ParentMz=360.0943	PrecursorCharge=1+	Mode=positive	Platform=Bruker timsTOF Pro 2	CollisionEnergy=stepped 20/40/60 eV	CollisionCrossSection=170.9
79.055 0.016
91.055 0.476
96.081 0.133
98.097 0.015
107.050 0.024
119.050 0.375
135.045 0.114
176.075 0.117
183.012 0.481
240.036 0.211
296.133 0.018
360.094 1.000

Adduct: [M+H]+
Monoisotopic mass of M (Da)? 359.0861
What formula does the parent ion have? C15H22NO5S2+
Interpreted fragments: 240.036 C7H14NO4S2+; 183.012 C8H7O3S+; 119.050 C8H7O+; 96.081 C6H10N+; 91.055 C7H7+
Propose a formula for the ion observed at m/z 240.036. C7H14NO4S2+
Lost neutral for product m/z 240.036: C8H8O
Which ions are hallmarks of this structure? 91.055 = benzyl/tropylium
What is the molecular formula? C15H21NO5S2
IHD? 6
List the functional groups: sulfonamide; benzene ring; piperidine
Identify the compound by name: 1-(2,3-dihydro-1-benzofuran-7-sulfonyl)-3-(methanesulfonylmethyl)piperidine
2D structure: CS(=O)(=O)CC1CCCN(S(=O)(=O)c2cccc3c2OCC3)C1
